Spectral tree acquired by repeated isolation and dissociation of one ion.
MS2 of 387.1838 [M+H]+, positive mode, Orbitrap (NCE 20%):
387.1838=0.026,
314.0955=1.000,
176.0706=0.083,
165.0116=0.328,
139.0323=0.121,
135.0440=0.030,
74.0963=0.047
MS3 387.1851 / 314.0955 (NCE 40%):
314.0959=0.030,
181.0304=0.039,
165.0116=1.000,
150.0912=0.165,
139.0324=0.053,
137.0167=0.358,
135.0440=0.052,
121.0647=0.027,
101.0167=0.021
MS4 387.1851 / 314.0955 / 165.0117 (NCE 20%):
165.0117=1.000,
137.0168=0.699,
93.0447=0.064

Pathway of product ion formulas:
C20H27N4O2S+, minus C4H11N gives C16H16N3O2S+, minus C9H11NO gives C7H5N2OS+
Provide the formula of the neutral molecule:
C20H26N4O2S
Report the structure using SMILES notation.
CCN(CC)C(CNC(=O)c1sc2nccn2c1C)c1cccc(OC)c1
